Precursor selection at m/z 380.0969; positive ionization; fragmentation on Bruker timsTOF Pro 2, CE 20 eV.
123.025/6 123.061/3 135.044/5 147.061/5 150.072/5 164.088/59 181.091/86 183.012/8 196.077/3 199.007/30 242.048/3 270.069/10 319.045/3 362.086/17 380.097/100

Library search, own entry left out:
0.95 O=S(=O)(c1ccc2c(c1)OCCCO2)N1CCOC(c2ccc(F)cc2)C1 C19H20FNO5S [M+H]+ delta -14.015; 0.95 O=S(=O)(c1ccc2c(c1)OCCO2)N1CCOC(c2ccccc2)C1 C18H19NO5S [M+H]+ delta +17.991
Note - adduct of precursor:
[M+H]+
Elemental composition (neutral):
C18H18FNO5S
Predicted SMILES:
O=S(=O)(c1ccc2c(c1)OCCO2)N1CCOC(c2ccc(F)cc2)C1
Name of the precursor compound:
4-(2,3-dihydro-1,4-benzodioxine-6-sulfonyl)-2-(4-fluorophenyl)morpholine
